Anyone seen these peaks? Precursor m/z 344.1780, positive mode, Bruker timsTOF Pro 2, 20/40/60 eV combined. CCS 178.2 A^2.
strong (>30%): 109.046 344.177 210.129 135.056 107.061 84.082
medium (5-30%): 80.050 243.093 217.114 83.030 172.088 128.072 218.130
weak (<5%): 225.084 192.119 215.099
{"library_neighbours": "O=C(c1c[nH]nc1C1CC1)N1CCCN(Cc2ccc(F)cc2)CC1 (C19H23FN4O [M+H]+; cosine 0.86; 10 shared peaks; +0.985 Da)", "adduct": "[M+H]+", "formula": "C19H22FN3O2", "fragments": "210.129 C12H17FNO+, 192.119 C12H15FN+, 128.072 C6H10NO2+, 109.046 C7H6F+, 84.082 C5H10N+", "diagnostic_ions": "109.046 = fluorobenzyl, 84.082 = tetrahydropyridinium (piperidine type)", "groups": "amide; benzene ring; piperidine; pyrazole; aryl fluoride", "smiles": "O=C(c1c[nH]nc1C1CC1)N1CCCC(OCc2ccccc2F)C1"}
